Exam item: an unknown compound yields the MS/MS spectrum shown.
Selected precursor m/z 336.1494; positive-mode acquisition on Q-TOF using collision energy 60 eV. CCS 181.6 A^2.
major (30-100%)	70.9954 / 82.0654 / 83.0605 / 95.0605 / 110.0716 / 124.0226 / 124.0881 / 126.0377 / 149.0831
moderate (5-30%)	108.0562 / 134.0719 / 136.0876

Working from [M+H]+: M = 336.1494 - 1.0073 = 335.1421 Da.
47 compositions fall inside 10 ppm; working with C15H21N5O2S (+1.6 ppm; RDBE 8).
With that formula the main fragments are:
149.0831 C7H9N4+, loss of C8H13NO2S
126.0377 C6H8NS+, loss of C9H14N4O2
124.0881 C6H10N3+, loss of C9H12N2O2S
124.0226 C6H6NS+, loss of C9H16N4O2
110.0716 C5H8N3+, loss of C10H14N2O2S
83.0605 C4H7N2+, loss of C11H15N3O2S
82.0654 C5H8N+, loss of C10H14N4O2S
Which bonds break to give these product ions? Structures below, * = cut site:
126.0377 *Cc1csc(C(*)C)n1
124.0881 *CCN(*)c1cnn(C)c1
124.0226 *Cc1csc(C(*)C)n1
110.0716 *CN(*)c1cnn(C)c1
Identified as c1c(N2CCN(Cc3csc(C(C)OC)n3)CC2=O)cnn1C (molecular formula C15H21N5O2S).
Stereoisomers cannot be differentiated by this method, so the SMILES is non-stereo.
